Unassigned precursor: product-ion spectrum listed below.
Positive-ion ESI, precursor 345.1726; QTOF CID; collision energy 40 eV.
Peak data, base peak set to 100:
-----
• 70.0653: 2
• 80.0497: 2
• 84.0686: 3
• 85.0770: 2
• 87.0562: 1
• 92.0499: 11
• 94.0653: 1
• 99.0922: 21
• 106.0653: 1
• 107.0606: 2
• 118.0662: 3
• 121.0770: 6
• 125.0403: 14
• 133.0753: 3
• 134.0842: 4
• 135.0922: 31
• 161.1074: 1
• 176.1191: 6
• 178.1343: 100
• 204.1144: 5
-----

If [M+H]+ is correct, the neutral compound is 345.1726 - 1.0073 = 344.1653 Da.
Considering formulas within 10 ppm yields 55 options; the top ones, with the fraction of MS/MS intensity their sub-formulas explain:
C19H25N2O2P -0.1 ppm, 100%
C11H21FN10S -0.6 ppm, 100%
C20H25ClN2O -0.6 ppm, 100%
C18H21FN4O2 +1.4 ppm, 100%
C21H20N4O +4.7 ppm, 100%
Both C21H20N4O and C18H21FN4O2 rationalize the MS/MS pattern to the same extent, and the correct formula is C18H21FN4O2 (+1.4 ppm, RDBE 10).
Fragment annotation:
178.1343 C10H16N3+, loss of C8H6FNO2
135.0922 C8H11N2+, loss of C10H11FN2O2
134.0842 C8H10N2+, loss of C10H12FN2O2
125.0403 C7H6FO+, loss of C11H16N4O
99.0922 C5H11N2+, loss of C13H11FN2O2
92.0499 C6H6N+, loss of C12H16FN3O2
84.0686 C4H8N2+, loss of C14H14FN2O2
Fragmentation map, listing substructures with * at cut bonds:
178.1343 *N1CCN(Cc2ccccn2)CC1
125.0403 *Cc1ccc(O)c(F)c1
99.0922 *CN1CCN(*)CC1
92.0499 *Cc1ccccn1
We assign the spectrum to N-[(3-fluoro-4-hydroxyphenyl)methyl]-4-[(pyridin-2-yl)methyl]piperazine-1-carboxamide, formula C18H21FN4O2, SMILES c1cc(O)c(F)cc1CNC(=O)N1CCN(Cc2ccccn2)CC1.
